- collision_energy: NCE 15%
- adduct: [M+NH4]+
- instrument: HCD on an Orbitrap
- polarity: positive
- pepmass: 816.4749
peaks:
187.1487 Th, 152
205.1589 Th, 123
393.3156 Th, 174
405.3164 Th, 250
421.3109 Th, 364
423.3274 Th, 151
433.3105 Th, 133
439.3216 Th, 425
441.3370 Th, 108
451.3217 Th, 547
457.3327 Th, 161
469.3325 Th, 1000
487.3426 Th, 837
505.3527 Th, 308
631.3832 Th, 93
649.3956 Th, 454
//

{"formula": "C41H66O15", "rdbe": "9", "smiles": "CC1(CO)CCC2(C(=O)OC3OC(CO)C(O)C(O)C3O)CCC3(C)C(=CCC4C5(C)CC(O)C(OC6OCC(O)C(O)C6O)C(C)(CO)C5CCC43C)C2C1"}
